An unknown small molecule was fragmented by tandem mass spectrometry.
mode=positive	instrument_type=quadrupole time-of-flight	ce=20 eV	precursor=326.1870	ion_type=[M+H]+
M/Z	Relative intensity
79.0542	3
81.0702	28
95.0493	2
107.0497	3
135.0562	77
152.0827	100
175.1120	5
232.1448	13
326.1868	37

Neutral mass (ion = [M+H]+): 326.1870 - 1.0073 = 325.1797 Da.
Taking C19H23N3O2 from the 27 candidates at 10 ppm (+2.1 ppm error, RDBE 10).
Given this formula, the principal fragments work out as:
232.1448 C13H18N3O+, loss of C6H6O
175.1120 C12H15O+, loss of C7H9N3O
152.0827 C7H10N3O+, loss of C12H14O
135.0562 C7H7N2O+, loss of C12H17NO
81.0702 C6H9+, loss of C13H15N3O2
79.0542 C6H7+, loss of C13H17N3O2
Identified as 5-cyclopropyl-N-[(1r,4r)-4-phenoxycyclohexyl]-1H-pyrazole-3-carboxamide (C19H23N3O2); SMILES: O=C(NC1CCC(Oc2ccccc2)CC1)c1cc(C2CC2)[nH]n1
